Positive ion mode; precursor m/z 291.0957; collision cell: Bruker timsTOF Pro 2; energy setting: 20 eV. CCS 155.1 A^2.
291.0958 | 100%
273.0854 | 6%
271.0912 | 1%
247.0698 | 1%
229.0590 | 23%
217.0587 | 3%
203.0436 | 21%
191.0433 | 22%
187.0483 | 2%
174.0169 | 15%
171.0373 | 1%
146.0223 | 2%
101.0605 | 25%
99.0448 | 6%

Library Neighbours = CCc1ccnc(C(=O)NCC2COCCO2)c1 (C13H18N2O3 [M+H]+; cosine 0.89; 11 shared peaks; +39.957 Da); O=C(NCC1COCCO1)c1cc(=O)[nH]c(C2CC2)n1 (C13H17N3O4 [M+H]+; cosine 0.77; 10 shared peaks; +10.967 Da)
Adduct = [M+H]+
Candidate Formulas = C12H13F3N2O3 (+2.1 ppm), C8H20FN2O4PS (+6.5 ppm), C9H14N4O7 (+7.5 ppm); 43 CHNOPSFCl formulas within 10 ppm
Formula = C12H13F3N2O3
Neutral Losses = H2O (water) to 273.0854
Groups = amide; pyridine; trifluoromethyl
Smiles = O=C(NCC1COCCO1)c1ncccc1C(F)(F)F
Name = N-[(1,4-dioxan-2-yl)methyl]-3-(trifluoromethyl)pyridine-2-carboxamide
